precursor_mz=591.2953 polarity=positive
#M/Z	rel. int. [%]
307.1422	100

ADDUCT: [2M+Na]+
NEUTRAL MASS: 284.1525
FORMULA: C17H20N2O2
INSTRUMENT: Bruker timsTOF Pro 2
COLLISION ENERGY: stepped 20/40/60 eV
CCS: 251.0
